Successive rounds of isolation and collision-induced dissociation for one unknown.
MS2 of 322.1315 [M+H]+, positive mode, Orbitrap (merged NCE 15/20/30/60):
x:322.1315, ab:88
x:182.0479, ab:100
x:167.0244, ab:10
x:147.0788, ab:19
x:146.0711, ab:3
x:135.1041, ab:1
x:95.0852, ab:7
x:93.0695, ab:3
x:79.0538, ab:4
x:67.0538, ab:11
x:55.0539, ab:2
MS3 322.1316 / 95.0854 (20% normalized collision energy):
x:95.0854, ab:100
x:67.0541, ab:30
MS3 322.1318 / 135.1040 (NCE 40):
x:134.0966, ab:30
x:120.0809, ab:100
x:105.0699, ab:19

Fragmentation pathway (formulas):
C16H21ClN3O2+, minus C9H10ClN3O2 gives C7H11+
Question: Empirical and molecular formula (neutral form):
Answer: C16H20ClN3O2
Question: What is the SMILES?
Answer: Cn1c(NC(=O)CCC2CCOCC2)nc2c(Cl)cccc21
